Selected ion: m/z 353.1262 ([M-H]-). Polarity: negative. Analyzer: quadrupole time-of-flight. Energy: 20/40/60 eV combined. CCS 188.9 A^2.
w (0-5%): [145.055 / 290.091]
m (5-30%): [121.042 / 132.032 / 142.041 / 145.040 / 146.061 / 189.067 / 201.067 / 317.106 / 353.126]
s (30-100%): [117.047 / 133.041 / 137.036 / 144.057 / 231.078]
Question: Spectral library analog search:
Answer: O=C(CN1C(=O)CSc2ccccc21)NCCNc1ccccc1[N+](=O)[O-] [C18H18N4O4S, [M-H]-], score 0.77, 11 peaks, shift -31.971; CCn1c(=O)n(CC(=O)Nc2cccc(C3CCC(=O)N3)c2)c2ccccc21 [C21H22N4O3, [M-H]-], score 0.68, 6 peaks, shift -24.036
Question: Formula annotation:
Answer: C18H18N4O4
Question: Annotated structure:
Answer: O=C1CCc2cc(C(=O)NCCNc3ccccc3[N+](=O)[O-])ccc2N1
